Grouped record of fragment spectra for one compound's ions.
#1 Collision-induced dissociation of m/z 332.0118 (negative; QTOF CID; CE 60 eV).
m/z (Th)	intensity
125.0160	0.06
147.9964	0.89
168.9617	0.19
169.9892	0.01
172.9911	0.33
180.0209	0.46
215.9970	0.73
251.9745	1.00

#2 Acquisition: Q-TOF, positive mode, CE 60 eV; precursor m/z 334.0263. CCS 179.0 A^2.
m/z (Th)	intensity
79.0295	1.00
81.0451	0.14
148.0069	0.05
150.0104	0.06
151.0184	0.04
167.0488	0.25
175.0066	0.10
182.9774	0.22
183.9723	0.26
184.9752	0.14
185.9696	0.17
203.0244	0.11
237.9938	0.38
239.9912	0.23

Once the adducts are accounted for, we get 333.0191 from 332.0118 as [M-H]-; 333.0190 from 334.0263 as [M+H]+.
Proposed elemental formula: C14H9Cl2N5O. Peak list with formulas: from the [M-H]- precursor, 251.9745 C10H4Cl2N3O-; 215.9970 C10H3ClN3O-; 180.0209 C10H2N3O-; 172.9911 C9H2ClN2-. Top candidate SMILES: O=C(Nc1cc(-c2cc(Cl)cc(Cl)c2)[nH]n1)c1ccncn1.
